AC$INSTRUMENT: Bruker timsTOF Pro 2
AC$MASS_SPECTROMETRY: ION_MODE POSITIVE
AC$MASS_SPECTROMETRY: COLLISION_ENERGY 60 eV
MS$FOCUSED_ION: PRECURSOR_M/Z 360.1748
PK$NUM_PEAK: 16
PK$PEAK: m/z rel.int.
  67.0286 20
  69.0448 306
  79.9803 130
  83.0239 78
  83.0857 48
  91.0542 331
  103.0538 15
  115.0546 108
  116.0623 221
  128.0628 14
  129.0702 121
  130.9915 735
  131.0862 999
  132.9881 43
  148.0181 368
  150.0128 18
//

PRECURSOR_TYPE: [M+H]+. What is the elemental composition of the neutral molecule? C19H25N3O2S. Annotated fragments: 131.0862 C10H11+, 130.9915 C3H3N2O2S+, 91.0542 C7H7+. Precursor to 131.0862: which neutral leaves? C9H15N3O2S. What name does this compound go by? 1-cyclohexyl-N-(5-methyl-2,3-dihydro-1H-inden-1-yl)-1H-pyrazole-4-sulfonamide. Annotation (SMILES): Cc1ccc2c(c1)CCC2NS(=O)(=O)c1cnn(C2CCCCC2)c1.
